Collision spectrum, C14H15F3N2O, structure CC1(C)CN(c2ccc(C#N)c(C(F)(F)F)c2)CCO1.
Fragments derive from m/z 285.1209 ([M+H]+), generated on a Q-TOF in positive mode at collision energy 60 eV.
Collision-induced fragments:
x <- c(152.032, 139.024, 179.043, 125.021, 170.022, 151.024, 102.035, 155.061)
RelativeIntensity <- c(100, 40, 34, 30, 21, 17, 14, 10)
assignment <- c(NA, NA, NA, NA, "C8H3F3N+", NA, NA, NA)
